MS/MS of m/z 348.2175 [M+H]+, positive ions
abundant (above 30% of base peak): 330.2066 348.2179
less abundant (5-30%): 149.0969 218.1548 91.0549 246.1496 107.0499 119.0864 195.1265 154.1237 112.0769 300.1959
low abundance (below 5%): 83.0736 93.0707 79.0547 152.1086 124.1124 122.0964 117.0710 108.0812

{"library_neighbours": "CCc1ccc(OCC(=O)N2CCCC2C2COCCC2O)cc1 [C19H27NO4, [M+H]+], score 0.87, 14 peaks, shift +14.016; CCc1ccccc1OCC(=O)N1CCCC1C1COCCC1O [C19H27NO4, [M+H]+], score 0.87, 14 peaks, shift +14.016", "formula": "C20H29NO4", "precursor_ion": "C20H30NO4+", "neutral_losses": "H2O (water) to 330.2066", "groups": "amide, alcohol, benzene ring, pyrrolidine", "smiles": "CC(C)c1ccc(OCC(=O)N2CCCC2C2COCCC2O)cc1", "name": "1-[2-(4-hydroxyoxan-3-yl)pyrrolidin-1-yl]-2-[4-(propan-2-yl)phenoxy]ethan-1-one", "instrument": "Bruker timsTOF Pro 2", "collision_energy": "stepped 20/40/60 eV", "ccs": "189.2"}
